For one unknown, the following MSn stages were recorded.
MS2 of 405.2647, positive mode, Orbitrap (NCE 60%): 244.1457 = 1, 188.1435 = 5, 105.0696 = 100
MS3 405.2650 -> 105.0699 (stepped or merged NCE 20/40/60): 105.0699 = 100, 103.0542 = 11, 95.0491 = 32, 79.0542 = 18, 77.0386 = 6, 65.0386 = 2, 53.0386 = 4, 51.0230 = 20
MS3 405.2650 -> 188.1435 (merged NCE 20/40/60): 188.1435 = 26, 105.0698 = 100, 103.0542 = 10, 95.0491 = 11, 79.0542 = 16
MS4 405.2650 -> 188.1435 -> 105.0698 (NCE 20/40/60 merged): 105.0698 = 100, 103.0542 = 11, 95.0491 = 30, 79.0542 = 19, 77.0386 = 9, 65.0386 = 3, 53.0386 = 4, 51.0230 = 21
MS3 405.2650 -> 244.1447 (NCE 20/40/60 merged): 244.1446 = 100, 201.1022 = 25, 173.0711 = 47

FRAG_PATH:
C25H33N4O+ -(C17H24N4O)-> C8H9+
C25H33N4O+ -(C12H15N3O)-> C13H18N+ -(C5H9N)-> C8H9+
C25H33N4O+ -(C11H15N)-> C14H18N3O+
Q: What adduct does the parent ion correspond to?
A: [M+H]+
Q: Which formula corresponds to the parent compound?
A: C25H32N4O
Q: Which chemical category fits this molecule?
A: Organoheterocyclic compounds > Piperidines > Benzylpiperidines
Q: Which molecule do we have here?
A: TBPB
Q: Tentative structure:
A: Cc1ccccc1CN1CCC(N2CCC(n3c(=O)[nH]c4ccccc43)CC2)CC1
